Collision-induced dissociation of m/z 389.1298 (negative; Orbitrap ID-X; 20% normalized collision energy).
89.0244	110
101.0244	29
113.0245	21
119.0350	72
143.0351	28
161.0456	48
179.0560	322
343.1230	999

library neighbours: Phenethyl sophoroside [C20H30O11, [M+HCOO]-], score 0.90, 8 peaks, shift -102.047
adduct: [M+HCOO]-
neutral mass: 344.1319
formula: C12H24O11
neutral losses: CH2O2 (formic acid from the adduct) to 343.1230
class: Fatty acyl glycosides
np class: Carbohydrates > Saccharides > Disaccharides
smiles: OCC(O)C(O)C(OC1OC(CO)C(O)C(O)C1O)C(O)CO
reported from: Helianthus annuus
